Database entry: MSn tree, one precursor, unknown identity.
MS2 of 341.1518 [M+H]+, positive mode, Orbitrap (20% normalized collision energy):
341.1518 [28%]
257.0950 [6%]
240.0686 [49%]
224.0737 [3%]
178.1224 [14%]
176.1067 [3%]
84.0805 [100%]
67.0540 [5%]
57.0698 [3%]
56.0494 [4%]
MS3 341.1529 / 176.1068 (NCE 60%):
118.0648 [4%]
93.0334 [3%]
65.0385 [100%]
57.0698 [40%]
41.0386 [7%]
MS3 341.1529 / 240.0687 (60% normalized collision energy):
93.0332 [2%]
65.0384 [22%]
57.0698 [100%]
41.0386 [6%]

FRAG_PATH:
C16H25N2O4S+, minus C5H11NO3S gives C11H14NO+
C16H25N2O4S+, minus C5H11NO gives C11H14NO3S+
Formula	C16H24N2O4S
Smiles	CC(C)(C)C(=O)Nc1ccc(S(=O)(=O)NCC2CCCO2)cc1
